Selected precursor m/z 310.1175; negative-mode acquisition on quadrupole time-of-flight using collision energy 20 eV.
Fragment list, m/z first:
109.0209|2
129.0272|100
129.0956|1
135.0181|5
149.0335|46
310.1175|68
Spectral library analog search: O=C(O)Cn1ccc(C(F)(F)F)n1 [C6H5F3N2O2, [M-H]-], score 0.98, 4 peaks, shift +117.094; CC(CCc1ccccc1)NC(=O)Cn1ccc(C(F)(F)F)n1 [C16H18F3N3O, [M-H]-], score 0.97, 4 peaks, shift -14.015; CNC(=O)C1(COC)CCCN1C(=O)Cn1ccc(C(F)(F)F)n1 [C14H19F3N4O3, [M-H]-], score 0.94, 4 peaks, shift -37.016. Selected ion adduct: [M-H]-. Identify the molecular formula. C15H16F3N3O. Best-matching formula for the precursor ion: C15H15F3N3O-. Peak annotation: 149.0335 C5H4F3N2-, 135.0181 C4H2F3N2-, 129.0272 C5H3F2N2-. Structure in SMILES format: C(C)(CNC(=O)Cn1ccc(C(F)(F)F)n1)c1ccccc1.
